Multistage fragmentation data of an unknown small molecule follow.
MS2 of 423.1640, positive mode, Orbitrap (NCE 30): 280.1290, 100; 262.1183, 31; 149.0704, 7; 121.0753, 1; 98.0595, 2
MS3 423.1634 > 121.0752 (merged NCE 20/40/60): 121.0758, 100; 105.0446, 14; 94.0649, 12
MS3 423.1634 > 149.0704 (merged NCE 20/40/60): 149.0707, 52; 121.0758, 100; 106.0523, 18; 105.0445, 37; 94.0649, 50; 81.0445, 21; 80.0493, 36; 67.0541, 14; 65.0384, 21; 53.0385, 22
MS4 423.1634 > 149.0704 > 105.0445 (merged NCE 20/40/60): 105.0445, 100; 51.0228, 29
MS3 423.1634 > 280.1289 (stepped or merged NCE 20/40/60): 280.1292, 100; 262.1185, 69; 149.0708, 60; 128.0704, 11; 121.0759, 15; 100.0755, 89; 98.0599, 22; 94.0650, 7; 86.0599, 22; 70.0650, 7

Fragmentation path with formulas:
C20H22F3N4O3+ -(C13H13F3N2O3)-> C7H9N2+
C20H22F3N4O3+ -(C12H13F3N2O2)-> C8H9N2O+ -(C2H4O)-> C6H5N2+
Precursor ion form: [M+H]+. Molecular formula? C20H21F3N4O3. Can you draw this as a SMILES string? O=C(Cn1nc(C(=O)N2CCOCC2)cc1C1CC1)Nc1cccc(C(F)(F)F)c1.
